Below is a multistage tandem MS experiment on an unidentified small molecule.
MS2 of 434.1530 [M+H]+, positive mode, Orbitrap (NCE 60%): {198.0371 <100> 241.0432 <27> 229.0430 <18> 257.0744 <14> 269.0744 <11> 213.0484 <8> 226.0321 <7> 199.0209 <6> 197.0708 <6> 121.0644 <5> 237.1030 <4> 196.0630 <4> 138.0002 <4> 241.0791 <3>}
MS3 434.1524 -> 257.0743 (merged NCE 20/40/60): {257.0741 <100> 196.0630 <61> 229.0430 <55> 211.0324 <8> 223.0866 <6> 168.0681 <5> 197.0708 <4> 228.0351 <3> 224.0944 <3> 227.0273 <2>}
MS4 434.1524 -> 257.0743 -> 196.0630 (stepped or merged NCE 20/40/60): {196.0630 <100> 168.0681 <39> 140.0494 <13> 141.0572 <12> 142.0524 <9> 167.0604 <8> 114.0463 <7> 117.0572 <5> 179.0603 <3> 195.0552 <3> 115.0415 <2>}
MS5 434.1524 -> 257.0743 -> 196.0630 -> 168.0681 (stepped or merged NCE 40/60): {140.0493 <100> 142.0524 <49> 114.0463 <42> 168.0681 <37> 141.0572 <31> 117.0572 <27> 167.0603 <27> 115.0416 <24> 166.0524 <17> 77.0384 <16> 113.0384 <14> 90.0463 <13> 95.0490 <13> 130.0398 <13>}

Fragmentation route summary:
C24H24N3O3S+ -(C10H11NO2)-> C14H13N2OS+ -(C2H5S)-> C12H8N2O+ -(CO)-> C11H8N2+
Give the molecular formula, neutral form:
C24H23N3O3S
Compound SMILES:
CCN1C(=O)c2cccnc2Sc2cc(CNC(=O)COc3cccc(C)c3)ccc21
Molecule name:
N-[(6-ETHYL-5-OXO-5,6-DIHYDROPYRIDO[2,3-B][1,5]BENZOTHIAZEPIN-9-YL)METHYL]-2-(3-METHYLPHENOXY)ACETAMIDE
